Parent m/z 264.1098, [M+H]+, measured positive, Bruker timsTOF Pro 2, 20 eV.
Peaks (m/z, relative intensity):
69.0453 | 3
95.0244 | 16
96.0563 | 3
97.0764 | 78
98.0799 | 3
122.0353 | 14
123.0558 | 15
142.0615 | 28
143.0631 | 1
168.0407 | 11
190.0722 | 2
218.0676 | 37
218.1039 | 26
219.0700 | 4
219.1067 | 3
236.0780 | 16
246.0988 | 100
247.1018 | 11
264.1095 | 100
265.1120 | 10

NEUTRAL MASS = 263.1018
CANDIDATE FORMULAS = C6H16F3N5OS (-0.9 ppm), C11H13N5O3 (+2.6 ppm), C8H17ClF3N3O (+4.9 ppm), C9H10FN9 (-6.8 ppm), C10H17NO7 (+7.7 ppm); 14 CHNOPSFCl formulas within 10 ppm
FORMULA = C11H13N5O3
FRAGMENTS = 246.0988 C11H12N5O2+, 236.0780 C9H10N5O3+, 218.1039 C10H12N5O+, 218.0676 C9H8N5O2+, 142.0615 C5H8N3O2+, 123.0558 C6H7N2O+, 97.0764 C5H9N2+, 95.0244 C4H3N2O+
SMILES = CCn1nccc1C(=O)Nc1ccn(CC(=O)O)n1
